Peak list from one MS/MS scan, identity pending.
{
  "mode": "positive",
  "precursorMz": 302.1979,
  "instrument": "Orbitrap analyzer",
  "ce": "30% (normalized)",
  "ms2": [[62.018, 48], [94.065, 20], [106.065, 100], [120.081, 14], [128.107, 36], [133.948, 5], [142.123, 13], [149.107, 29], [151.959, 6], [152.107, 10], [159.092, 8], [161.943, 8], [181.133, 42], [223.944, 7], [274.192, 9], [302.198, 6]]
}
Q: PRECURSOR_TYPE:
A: [M+H]+
Q: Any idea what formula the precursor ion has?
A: C16H24N5O+
Q: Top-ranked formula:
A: C16H23N5O
Q: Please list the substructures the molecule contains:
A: methoxy, tertiary amine, pyridine, piperidine
Q: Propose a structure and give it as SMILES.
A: COC1CCN(Cc2cn(CCc3ccccn3)nn2)CC1
